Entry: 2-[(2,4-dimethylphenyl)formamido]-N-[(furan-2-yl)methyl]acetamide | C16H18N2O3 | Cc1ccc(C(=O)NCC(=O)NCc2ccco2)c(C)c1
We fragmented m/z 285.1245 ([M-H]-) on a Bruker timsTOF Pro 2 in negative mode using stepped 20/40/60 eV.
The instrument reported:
MZ:
66.0351 78.0358 96.0459 105.0721 162.0923 188.0717 205.0986 285.1248
Intensity:
0.02 0.06 1.00 0.02 0.05 0.13 0.13 0.55
ion:
[C4H4N-] [C5H4N-] [C5H6NO-] [C8H9-] [C10H12NO-] [C11H10NO2-] [C11H13N2O2-] [C16H17N2O3-]
Ion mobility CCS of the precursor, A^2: 173.5
